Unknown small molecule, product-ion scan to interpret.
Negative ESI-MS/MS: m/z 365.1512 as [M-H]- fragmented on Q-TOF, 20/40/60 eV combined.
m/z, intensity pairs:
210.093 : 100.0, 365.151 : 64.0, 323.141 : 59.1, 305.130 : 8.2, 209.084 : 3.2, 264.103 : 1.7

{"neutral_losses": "C2H2O (ketene) to 323.141", "formula": "C21H22N2O4", "groups": "amide, alcohol, benzene ring, pyrrolidine", "smiles": "CC(=O)N1CC(O)CC1C(=O)Nc1cccc(-c2ccc3c(c2)CCO3)c1"}
